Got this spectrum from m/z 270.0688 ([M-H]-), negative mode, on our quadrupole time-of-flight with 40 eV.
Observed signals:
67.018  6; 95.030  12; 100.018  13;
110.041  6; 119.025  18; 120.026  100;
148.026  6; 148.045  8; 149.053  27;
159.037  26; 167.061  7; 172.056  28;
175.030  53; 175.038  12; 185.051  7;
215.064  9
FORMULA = C14H10FN3O2
SMILES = O=C(Nc1cnn(-c2ccccc2F)c1)c1ccoc1
